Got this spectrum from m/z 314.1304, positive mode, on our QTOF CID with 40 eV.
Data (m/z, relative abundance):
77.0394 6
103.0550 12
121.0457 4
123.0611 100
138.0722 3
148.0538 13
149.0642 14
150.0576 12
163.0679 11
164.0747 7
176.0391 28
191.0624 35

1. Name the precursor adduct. [M+H]+
2. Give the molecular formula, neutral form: C17H16FN3O2
3. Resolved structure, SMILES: Cc1cc(F)ccc1Cc1noc(-c2noc3c2CCCC3)n1
4. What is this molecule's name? 3-{3-[(4-fluoro-2-methylphenyl)methyl]-1,2,4-oxadiazol-5-yl}-4,5,6,7-tetrahydro-1,2-benzoxazole
